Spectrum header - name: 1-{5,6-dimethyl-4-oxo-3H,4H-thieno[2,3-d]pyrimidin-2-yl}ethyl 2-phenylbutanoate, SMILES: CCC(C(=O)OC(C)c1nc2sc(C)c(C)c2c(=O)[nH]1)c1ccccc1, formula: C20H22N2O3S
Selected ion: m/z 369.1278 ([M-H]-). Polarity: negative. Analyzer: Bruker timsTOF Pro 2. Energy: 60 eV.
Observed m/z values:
    136.0247 <37>
    179.0282 <86>
    190.0228 <24> = C9H6N2OS-
    203.0294 <160> = C10H7N2OS-
    205.0445 <1000> = C10H9N2OS-
